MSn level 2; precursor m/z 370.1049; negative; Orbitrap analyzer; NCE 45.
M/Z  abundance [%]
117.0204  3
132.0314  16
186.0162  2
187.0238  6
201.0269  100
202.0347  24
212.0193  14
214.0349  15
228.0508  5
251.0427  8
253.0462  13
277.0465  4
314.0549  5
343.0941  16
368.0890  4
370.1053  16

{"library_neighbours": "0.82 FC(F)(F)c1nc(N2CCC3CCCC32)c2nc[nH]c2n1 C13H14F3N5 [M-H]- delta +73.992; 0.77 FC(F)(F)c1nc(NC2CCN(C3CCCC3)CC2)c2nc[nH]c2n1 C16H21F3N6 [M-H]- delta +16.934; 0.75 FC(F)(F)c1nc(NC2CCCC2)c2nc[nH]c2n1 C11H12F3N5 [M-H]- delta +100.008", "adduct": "[M-H]-", "candidate_formulas": "C11H17N9O4S (-0.7 ppm), C15H24ClF2NO3S (-3.2 ppm), C17H22ClNO6 (-3.7 ppm), C12H23F5NO2PS (+3.9 ppm), C17H12F3N7 (+4.2 ppm); 54 CHNOPSFCl formulas within 5 ppm", "formula": "C17H12F3N7", "neutral_losses": "CHN (hydrogen cyanide) to 343.0941", "groups": "benzene ring, imidazole, pyrazole, pyrimidine, trifluoromethyl", "smiles": "FC(F)(F)c1nc(N2Cc3cnn(-c4ccccc4)c3C2)c2[nH]cnc2n1"}
